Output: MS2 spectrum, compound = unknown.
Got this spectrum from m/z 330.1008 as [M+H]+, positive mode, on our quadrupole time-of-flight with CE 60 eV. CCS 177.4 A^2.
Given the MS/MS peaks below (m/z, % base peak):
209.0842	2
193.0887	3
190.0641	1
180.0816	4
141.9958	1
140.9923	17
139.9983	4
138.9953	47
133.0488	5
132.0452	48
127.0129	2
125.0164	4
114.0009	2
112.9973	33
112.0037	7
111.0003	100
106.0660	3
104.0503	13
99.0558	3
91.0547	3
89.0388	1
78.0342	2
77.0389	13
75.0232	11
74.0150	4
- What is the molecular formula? C17H16ClN3O2
- Predicted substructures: amide; urea; benzene ring; aryl chloride
- Canonical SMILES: O=C(Nc1ccccc1CN1CCNC1=O)c1cccc(Cl)c1
